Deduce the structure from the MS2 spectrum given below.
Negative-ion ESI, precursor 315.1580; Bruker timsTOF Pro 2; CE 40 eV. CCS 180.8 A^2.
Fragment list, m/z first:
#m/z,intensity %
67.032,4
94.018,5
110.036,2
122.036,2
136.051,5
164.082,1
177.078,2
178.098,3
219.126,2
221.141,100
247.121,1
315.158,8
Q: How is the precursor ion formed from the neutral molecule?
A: [M-H]-
Q: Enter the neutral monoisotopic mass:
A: 316.1648
Q: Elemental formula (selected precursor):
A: C15H19N6O2-
Q: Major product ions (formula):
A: 221.141 C11H17N4O-; 136.051 C6H6N3O-; 67.032 C3H3N2-
Q: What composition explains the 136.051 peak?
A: C6H6N3O-
Q: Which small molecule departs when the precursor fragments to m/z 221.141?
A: C4H2N2O
Q: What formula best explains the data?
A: C15H20N6O2
Q: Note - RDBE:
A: 9
Q: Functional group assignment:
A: amide; piperazine; pyrazole
Q: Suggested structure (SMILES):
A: CCCC1CN(C(=O)c2cn[nH]c2)CCN1C(=O)c1cn[nH]c1
Q: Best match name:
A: 2-propyl-1,4-bis(1H-pyrazole-4-carbonyl)piperazine
